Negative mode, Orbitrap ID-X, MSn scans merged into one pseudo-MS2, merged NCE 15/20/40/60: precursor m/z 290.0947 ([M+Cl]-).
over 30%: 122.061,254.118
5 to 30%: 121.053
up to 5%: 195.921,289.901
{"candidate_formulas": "C8H21N3O4S (+0.1 ppm), C6H15F2N7O2 (-0.9 ppm), C16H17NO2 (-2.5 ppm), C9H14FN7O (+3.6 ppm); 8 CHNOPSFCl formulas within 5 ppm", "formula": "C16H17NO2", "fragments": "254.118 C16H16NO2-, 122.061 C7H8NO-, 121.053 C7H7NO-", "neutral_losses": "ClH (hydrogen chloride) to 254.118", "rdbe": "9", "groups": "amide, phenol, benzene ring", "smiles": "Cc1ccc(O)c(NC(=O)CCc2ccccc2)c1"}
